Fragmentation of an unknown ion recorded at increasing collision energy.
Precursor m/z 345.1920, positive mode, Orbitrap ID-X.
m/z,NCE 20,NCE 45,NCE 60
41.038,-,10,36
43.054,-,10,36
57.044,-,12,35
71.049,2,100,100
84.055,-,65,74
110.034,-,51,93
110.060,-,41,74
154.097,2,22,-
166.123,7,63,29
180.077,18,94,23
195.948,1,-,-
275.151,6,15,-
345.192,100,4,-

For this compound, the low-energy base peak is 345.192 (C18H25N4O3+) and the high-energy base peak is 71.049 (C4H7O+).
- Which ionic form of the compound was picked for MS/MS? [M+H]+
- Which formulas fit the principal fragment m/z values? 275.151 C14H19N4O2+; 180.077 C8H10N3O2+; 166.123 C10H16NO+; 154.097 C7H12N3O+; 110.060 C6H8NO+; 110.034 C4H4N3O+; 84.055 C3H6N3+; 71.049 C4H7O+
- Formula: C18H24N4O3
- Output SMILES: CCCCOc1ccc(NC(=O)Nc2cnn(C3CCOC3)c2)cc1
